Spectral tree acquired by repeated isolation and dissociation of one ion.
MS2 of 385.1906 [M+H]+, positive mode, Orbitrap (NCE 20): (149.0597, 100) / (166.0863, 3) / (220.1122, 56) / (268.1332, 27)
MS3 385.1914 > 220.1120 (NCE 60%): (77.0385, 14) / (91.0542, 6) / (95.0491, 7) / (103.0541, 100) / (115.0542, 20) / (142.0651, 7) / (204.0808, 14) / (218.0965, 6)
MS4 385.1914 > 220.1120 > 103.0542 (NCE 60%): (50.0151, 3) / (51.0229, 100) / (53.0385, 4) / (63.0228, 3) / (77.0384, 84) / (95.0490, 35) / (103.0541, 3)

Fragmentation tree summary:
C25H25N2O2+ -(C9H11NO2)-> C16H14N+ -(C8H7N)-> C8H7+
FORMULA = C25H24N2O2
SMILES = O=C(NCC(c1ccccc1)c1c[nH]c2ccccc12)c1ccc(OCC)cc1
